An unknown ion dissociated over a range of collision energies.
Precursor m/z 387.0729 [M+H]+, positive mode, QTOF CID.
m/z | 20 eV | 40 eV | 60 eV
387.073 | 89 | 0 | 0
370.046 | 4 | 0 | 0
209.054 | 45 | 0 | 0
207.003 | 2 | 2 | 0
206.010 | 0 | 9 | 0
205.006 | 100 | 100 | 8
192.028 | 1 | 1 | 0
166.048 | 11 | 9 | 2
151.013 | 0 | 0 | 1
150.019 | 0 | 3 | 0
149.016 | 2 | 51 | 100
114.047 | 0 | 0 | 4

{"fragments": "166.048 C6H7F3NO+", "formula": "C17H14ClF3N2O3", "name": "(3S,4S)-1-[5-(2-chlorophenyl)furan-2-carbonyl]-4-(trifluoromethyl)pyrrolidine-3-carboxamide", "smiles": "NC(=O)C1CN(C(=O)c2ccc(-c3ccccc3Cl)o2)CC1C(F)(F)F"}
